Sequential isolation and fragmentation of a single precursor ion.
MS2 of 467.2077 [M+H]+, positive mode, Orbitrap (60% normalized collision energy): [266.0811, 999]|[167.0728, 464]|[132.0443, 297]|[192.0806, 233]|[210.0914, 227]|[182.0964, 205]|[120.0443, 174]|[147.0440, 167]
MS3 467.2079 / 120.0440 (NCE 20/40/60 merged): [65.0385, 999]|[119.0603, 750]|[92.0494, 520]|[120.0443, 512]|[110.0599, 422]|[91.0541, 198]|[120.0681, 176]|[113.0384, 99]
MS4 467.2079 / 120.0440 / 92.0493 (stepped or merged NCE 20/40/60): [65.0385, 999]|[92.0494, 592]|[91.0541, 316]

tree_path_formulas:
C28H27N4O3+, minus C21H21N3O2 gives C7H6NO+, minus CO gives C6H6N+
{"formula": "C28H26N4O3", "smiles": "c1(NC(=O)C2Cc3ccccc3O2)cccc(C(=O)N2CCC(c3c[nH]c4ncccc34)CC2)c1"}
